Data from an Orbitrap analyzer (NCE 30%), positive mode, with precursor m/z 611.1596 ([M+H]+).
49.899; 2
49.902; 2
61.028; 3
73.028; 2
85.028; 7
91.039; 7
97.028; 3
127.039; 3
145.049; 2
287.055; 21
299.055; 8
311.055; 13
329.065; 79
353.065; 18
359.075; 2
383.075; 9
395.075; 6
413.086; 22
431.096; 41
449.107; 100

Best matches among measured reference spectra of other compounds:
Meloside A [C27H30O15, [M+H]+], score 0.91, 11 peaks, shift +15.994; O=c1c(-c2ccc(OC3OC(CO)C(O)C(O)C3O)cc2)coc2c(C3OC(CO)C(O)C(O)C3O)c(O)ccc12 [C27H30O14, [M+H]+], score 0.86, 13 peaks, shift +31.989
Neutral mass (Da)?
610.1534
Molecular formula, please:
C27H30O16
Precursor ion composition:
C27H31O16+
Structural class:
Phenylpropanoids and polyketides / Flavonoids
Anyone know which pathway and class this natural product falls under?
Shikimates and Phenylpropanoids / Flavonoids / Flavones
Any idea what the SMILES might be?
O=c1cc(-c2ccc(O)c(O)c2)oc2c(C3OC(CO)C(O)C(O)C3OC3OC(CO)C(O)C(O)C3O)c(O)cc(O)c12
Known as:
2''-O-beta-L-galactopyranosylorientin
Most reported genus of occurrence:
Trollius
